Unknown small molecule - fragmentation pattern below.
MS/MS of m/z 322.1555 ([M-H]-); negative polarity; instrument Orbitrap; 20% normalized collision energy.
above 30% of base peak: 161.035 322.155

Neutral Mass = 323.1634
Formula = C19H21N3O2
Smiles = CC1(C)CN(C(=O)Nc2cccc(C(N)=O)c2)C1c1ccccc1
